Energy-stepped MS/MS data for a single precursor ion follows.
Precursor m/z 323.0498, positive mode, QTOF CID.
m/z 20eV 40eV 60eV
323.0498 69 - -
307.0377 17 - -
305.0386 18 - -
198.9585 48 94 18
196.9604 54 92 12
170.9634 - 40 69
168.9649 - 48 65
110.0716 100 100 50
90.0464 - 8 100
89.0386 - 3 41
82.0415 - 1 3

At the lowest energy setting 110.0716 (C5H8N3+) is the base peak; at the highest, 90.0464 (C7H6+) is.
{"adduct": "[M+H]+", "fragments": "305.0386 C13H14BrN4+; 196.9604 C8H6BrO+; 168.9649 C7H6Br+; 110.0716 C5H8N3+; 90.0464 C7H6+; 89.0386 C7H5+", "formula": "C13H15BrN4O", "smiles": "n1ncn(C)c1CCNC(=O)c1ccc(Br)cc1C"}
